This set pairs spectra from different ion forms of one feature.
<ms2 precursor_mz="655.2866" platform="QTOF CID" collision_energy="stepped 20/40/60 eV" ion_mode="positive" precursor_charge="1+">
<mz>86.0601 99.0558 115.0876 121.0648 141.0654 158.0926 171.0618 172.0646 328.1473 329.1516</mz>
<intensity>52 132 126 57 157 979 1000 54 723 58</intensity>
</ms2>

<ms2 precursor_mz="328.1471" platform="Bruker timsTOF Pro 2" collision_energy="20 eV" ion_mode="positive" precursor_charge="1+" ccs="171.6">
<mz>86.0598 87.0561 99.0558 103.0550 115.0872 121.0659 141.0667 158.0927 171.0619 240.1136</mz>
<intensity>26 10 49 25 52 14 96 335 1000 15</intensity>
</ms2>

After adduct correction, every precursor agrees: 327.1397 from 655.2866 as [2M+H]+; 327.1398 from 328.1471 as [M+H]+.
1. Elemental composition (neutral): C15H19F2N3O3
2. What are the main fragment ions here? from the [2M+H]+ precursor, 171.0618 C9H9F2O+; 158.0926 C6H12N3O2+; 141.0654 C6H9N2O2+; 115.0876 C5H11N2O+; 99.0558 C4H7N2O+
3. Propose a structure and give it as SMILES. CC(NC(=O)N1CCNC(=O)CC1)c1ccc(OC(F)F)cc1
